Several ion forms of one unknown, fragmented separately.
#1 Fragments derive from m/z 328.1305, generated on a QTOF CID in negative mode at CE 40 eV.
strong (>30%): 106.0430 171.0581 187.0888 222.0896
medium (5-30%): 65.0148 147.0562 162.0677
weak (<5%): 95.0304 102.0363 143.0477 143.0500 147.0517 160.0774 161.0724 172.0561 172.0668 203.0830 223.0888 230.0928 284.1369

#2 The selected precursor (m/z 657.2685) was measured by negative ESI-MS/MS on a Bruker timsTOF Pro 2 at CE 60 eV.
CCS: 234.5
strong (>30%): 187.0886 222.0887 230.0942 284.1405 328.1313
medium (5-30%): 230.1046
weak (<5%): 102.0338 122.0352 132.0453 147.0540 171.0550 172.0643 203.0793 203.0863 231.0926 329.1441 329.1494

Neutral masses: 329.1378 from 328.1305 as [M-H]-, 329.1379 from 657.2685 as [2M-H]-.
Chemical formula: C17H19N3O4
Which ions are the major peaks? from the [M-H]- precursor, 222.0896 C10H12N3O3-; 187.0888 C11H11N2O-; 171.0581 C10H7N2O-; 162.0677 C8H8N3O-; 106.0430 C5H4N3-
Structure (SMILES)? COc1ccc(Cn2cc(C(=O)N3CCC(C(=O)O)C3)cn2)cc1
Compound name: 1-{1-[(4-methoxyphenyl)methyl]-1H-pyrazole-4-carbonyl}pyrrolidine-3-carboxylic acid
